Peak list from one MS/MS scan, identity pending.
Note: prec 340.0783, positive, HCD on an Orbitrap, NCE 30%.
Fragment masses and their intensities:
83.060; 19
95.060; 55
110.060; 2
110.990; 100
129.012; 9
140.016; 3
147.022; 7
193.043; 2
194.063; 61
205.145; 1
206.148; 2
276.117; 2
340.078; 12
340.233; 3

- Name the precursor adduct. [M+H]+
- Neutral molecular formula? C14H17N3O3S2
- Structure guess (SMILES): C(=O)(c1ccsc1)N1CCC(S(=O)(=O)c2nccn2C)CC1
